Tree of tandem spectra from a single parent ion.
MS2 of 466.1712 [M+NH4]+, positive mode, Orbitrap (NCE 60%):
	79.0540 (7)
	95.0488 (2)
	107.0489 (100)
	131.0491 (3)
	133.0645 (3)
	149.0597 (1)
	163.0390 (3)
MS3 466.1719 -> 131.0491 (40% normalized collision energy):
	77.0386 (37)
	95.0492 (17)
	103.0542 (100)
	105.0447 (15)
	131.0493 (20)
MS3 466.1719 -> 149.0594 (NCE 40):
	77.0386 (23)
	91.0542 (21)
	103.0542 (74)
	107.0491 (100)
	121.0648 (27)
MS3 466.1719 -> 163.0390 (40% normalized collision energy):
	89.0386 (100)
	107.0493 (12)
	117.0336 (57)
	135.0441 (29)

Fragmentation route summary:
C22H28NO10+ -(C13H21NO9)-> C9H7O+
C22H28NO10+ -(C13H19NO8)-> C9H9O2+
C22H28NO10+ -(C13H21NO7)-> C9H7O3+
Give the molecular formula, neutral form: C22H24O10. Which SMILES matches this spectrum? O=C(C=Cc1ccc(O)c(O)c1)OCc1ccccc1OC1OC(CO)C(O)C(O)C1O. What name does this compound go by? populoside. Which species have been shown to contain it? Populus ussuriensis, Populus suaveolens, Populus grandidentata.
